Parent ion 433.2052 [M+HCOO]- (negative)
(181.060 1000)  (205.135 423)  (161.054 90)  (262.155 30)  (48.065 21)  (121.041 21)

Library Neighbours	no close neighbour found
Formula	C18H27F3N4O2
Precursor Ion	C19H28F3N4O4-
Smiles	NC1(CNC(=O)N2CC(=O)N(CCC(F)(F)F)C2)C2CC3CC(C2)CC1C3
Instrument	Bruker timsTOF Pro 2
Collision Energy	60 eV
Ccs	200.6
